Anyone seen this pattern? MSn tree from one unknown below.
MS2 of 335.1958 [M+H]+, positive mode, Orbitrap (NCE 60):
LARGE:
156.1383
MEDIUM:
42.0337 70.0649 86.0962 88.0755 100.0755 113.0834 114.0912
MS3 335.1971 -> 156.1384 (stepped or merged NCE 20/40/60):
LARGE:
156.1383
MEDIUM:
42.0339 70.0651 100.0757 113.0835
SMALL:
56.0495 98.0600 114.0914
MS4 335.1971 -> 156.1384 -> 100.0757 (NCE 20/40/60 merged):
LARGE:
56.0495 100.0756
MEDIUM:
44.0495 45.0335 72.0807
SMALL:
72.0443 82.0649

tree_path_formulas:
C18H27N2O4+ -(C9H9NO3)-> C9H18NO+ -(C4H8)-> C5H10NO+
Elemental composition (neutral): C18H26N2O4
Structure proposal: CC(C)C1CN(C(C)C(=O)NCc2ccc(C(=O)O)cc2)CCO1
